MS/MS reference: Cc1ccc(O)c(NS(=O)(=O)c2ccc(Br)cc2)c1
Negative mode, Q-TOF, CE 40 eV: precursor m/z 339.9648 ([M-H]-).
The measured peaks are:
big peaks | 78.9188 / 154.9504 / 218.9121
mid-size peaks | 170.9452
